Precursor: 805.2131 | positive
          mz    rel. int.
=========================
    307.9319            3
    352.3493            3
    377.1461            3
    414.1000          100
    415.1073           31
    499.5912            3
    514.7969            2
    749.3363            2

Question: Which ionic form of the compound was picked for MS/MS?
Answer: [2M+Na]+
Question: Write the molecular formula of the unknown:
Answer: C17H18FN5O3S
Question: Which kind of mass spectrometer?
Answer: Bruker timsTOF Pro 2
Question: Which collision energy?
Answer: 60 eV
Question: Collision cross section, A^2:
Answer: 263.1
